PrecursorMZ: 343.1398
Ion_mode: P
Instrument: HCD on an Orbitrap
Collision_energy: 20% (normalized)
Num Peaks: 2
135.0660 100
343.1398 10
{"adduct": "[M+H]+", "neutral_mass": "342.1328", "formula": "C17H18N4O4", "groups": "alcohol; benzene ring; pyrimidine", "smiles": "Nc1ncnc2c1ccn2C1OC(C(O)c2ccccc2)C(O)C1O"}
